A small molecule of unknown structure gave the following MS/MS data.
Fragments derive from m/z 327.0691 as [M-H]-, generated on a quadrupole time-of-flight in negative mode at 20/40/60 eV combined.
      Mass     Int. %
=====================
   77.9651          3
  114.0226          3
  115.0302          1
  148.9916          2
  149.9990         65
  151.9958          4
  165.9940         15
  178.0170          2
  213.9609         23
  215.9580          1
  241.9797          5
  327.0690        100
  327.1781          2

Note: [M-H]- assumed; M = 327.0691 + 1.0073 = 328.0764 Da.
Of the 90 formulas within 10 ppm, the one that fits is C13H17ClN4O2S (+0.9 ppm, RDBE 7).
Peak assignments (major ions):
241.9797 C8H5ClN3O2S-, loss of C5H11N
213.9609 C7H3ClN2O2S-, loss of C6H13N2
149.9990 C7H3ClN2-, loss of C6H13N2O2S
114.0226 C7H2N2-, loss of C6H14ClN2O2S
Substructures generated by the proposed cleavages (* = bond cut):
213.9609 *S(=O)(=O)c1c[nH]c2ncc(Cl)cc12
149.9990 *c1c[nH]c2ncc(Cl)cc12
114.0226 *c1cnc2[nH]cc(*)c2c1
In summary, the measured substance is CN(C)CC1CN(S(=O)(=O)c2c[nH]c3ncc(Cl)cc23)C1, of composition C13H17ClN4O2S.
